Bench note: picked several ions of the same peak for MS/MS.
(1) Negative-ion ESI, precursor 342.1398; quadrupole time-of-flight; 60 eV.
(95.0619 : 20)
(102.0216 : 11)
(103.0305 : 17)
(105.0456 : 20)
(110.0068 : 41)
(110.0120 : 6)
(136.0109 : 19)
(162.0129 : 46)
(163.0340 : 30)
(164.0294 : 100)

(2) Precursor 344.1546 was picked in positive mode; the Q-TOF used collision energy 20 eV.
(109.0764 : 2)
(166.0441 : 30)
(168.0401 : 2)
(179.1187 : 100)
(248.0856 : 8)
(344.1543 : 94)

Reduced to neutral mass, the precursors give 343.1471 from 342.1398 as [M-H]-; 343.1473 from 344.1546 as [M+H]+.
Question: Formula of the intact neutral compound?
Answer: C17H21N5OS
Question: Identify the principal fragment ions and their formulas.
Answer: from the [M+H]+ precursor, 248.0856 C12H14N3OS+, 179.1187 C10H15N2O+, 166.0441 C7H8N3S+
Question: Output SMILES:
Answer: CCn1cc(C2OCCCC2Nc2ncnc3sc(C)cc23)cn1
